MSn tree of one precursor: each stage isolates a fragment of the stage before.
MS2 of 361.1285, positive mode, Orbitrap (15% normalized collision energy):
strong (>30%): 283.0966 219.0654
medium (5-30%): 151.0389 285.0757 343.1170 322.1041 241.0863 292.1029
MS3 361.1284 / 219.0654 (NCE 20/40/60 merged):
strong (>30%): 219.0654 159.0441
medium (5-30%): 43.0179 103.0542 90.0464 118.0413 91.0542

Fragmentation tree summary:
C19H21O7+, minus C7H10O3 gives C12H11O4+
The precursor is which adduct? [M+H]+
Molecular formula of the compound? C19H20O7
Likely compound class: Organoheterocyclic compounds > Benzofurans
2D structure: COC(=O)C1C(CC(C)=O)C=CC(O)C12Oc1cc(C)cc(O)c1C2=O
